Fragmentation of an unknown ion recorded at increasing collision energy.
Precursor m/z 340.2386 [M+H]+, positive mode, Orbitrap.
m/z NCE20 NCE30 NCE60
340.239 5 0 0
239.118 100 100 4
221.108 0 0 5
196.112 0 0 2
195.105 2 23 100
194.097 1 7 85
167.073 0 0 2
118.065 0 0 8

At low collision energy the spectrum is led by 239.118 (C15H15N2O+); at high energy, 195.105 (C14H13N+) takes over.
FRAGMENTS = 239.118 C15H15N2O+, 195.105 C14H13N+, 194.097 C14H12N+
FORMULA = C21H29N3O
CLASS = Pyridines and derivatives / Pheniramines
SMILES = CC(C)N(CCC(C(N)=O)(c1ccccc1)c1ccccn1)C(C)C
NAME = disopyramide
